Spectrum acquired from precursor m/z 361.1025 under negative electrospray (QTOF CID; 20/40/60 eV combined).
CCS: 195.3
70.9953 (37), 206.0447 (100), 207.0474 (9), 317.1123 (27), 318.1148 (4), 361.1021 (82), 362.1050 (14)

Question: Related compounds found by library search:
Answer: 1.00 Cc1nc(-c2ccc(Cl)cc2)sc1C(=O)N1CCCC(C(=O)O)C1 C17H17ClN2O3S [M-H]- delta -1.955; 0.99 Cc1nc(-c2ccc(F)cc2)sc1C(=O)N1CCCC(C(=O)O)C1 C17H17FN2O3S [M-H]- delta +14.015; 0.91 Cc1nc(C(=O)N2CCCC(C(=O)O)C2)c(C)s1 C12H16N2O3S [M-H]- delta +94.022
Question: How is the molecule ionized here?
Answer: [M-H]-
Question: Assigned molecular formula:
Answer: C18H19FN2O3S
Question: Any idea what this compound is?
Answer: 1-{2-[(4-fluorophenyl)methyl]-4-methyl-1,3-thiazole-5-carbonyl}piperidine-3-carboxylic acid
Question: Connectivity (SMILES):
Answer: Cc1nc(Cc2ccc(F)cc2)sc1C(=O)N1CCCC(C(=O)O)C1
